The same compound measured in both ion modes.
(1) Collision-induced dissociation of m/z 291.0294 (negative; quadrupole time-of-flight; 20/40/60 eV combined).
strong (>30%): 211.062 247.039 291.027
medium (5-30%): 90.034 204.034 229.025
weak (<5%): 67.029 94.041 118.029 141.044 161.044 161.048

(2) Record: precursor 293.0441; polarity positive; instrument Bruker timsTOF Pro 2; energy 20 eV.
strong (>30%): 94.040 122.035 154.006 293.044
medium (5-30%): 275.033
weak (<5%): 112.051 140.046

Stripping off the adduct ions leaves 292.0367 from 291.0294 as [M-H]-, 292.0368 from 293.0441 as [M+H]+.
{"formula": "C12H9ClN4O3", "fragments": "from the [M-H]- precursor, 247.039 C11H8ClN4O-; 211.062 C11H7N4O-; 204.034 C10H7ClN3-; 90.034 C6H4N-", "smiles": "Nc1nccnc1C(=O)Nc1cc(Cl)cc(C(=O)O)c1"}
